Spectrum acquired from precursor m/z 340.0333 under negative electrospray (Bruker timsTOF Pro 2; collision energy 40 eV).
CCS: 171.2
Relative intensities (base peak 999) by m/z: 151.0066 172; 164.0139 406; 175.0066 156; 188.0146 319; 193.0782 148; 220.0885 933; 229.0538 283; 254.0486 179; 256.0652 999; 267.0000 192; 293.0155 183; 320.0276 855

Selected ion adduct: [M-H]-
Parent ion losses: FH (hydrogen fluoride) to 320.0276
Candidate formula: C14H13ClFN3O2S
Can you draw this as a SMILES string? O=S(=O)(Nc1cnc2c(n1)CCCC2)c1c(F)cccc1Cl
